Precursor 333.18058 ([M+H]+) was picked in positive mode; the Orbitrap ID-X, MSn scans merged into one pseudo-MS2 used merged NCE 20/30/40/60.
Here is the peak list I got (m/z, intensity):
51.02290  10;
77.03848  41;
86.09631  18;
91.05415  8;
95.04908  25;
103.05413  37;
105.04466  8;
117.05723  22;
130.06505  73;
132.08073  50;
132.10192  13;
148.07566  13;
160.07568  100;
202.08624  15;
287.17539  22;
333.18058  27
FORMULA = C18H24N2O4
SMILES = COc1cccc2ccn(CCC(=O)NC(CC(C)C)C(=O)O)c12
NAME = (2S)-2-))3-(7-Methoxy-1H-indol-1-YL)propanoyl(amino-4-methylpentanoic acid
